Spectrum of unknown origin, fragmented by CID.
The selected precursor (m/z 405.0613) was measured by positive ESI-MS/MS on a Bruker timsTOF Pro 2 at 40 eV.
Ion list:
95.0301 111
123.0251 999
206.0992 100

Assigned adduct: [M+H]+. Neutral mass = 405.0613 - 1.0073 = 404.0540 Da.
The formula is C19H18BrFN2O2 (+1.1 ppm, RDBE 11).
Going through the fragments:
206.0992 C12H13FNO+, loss of C7H6BrNO
123.0251 C7H4FO+, loss of C12H15BrN2O
95.0301 C6H4F+, loss of C13H15BrN2O2
Fragment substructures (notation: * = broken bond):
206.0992 *C1CCN(C(=O)c2ccc(F)cc2)CC1
123.0251 *C(=O)c1ccc(F)cc1
95.0301 *c1ccc(F)cc1
With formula C19H18BrFN2O2, the structure that explains the spectrum is O=C(Nc1ccc(Br)cc1)C1CCN(C(=O)c2ccc(F)cc2)CC1.
